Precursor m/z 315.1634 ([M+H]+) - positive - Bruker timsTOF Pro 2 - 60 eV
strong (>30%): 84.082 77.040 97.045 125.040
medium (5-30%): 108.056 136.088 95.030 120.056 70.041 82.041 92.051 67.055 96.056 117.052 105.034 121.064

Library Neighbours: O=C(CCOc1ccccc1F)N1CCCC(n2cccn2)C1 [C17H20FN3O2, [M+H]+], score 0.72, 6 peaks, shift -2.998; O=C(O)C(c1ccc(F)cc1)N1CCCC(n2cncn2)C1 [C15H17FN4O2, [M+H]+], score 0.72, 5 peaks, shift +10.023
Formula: C14H20F2N4O2
Fragments: 108.056 C5H6N3+, 95.030 C3H5F2O+, 84.082 C5H10N+, 70.041 C2H4N3+, 67.055 C5H7+
Smiles: C1CCCC1(O)C(F)(F)C(=O)N1CCCCC1c1nc[nH]n1
